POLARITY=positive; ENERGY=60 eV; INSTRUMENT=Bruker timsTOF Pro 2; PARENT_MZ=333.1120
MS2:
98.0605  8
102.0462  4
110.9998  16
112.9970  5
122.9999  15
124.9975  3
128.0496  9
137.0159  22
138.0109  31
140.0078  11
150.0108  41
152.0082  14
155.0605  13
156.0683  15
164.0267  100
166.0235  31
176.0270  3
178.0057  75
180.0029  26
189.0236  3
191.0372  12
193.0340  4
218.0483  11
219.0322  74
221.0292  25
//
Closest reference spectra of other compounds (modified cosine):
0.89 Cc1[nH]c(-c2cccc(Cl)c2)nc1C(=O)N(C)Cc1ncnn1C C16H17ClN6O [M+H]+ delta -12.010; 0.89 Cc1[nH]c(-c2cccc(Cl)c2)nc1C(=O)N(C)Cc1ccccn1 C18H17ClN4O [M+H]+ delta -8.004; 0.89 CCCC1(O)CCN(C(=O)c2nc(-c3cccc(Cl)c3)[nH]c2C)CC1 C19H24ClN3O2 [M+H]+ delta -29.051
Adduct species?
[M+H]+
Monoisotopic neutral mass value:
332.1040
Which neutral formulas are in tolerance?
C13H18ClFN4O3 (-1.3 ppm), C13H20N2O6S (+1.6 ppm), C16H17ClN4O2 (+2.2 ppm), C8H15F3N6O5 (-2.6 ppm), C14H21O7P (+6.7 ppm); 81 CHNOPSFCl formulas within 10 ppm
Which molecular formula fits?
C16H17ClN4O2
Annotate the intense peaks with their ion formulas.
219.0322 C11H8ClN2O+, 218.0483 C11H9ClN3+, 191.0372 C10H8ClN2+, 176.0270 C10H7ClN+, 156.0683 C10H8N2+, 155.0605 C10H7N2+, 110.9998 C6H4Cl+, 98.0605 C5H8NO+
Please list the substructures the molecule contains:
amide, benzene ring, imidazole, aryl chloride
Structure, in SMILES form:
Cc1[nH]c(-c2cccc(Cl)c2)nc1C(=O)NC1CC(C(N)=O)C1
